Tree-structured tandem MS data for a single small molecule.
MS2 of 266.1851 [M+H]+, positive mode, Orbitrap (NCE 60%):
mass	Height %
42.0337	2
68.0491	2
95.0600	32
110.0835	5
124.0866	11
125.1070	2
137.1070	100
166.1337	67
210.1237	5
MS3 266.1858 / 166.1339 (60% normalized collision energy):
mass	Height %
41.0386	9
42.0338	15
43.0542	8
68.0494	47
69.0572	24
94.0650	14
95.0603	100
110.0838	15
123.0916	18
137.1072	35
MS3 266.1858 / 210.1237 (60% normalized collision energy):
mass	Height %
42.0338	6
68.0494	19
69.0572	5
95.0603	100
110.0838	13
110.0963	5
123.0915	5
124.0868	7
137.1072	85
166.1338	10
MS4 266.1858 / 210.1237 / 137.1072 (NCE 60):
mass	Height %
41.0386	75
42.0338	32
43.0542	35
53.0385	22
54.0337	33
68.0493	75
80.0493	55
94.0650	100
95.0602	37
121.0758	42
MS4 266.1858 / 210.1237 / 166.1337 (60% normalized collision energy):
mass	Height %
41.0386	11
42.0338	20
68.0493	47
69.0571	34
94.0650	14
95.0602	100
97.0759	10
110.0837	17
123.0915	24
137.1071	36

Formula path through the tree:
C14H24N3O2+, minus C5H8O2 gives C9H16N3+
C14H24N3O2+, minus C4H8 gives C10H16N3O2+, minus C2H3NO2 gives C8H13N2+
C14H24N3O2+, minus C4H8 gives C10H16N3O2+, minus CO2 gives C9H16N3+
1. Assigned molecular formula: C14H23N3O2
2. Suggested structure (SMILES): CC(C)c1n[nH]c2c1CN(C(=O)OC(C)(C)C)CC2
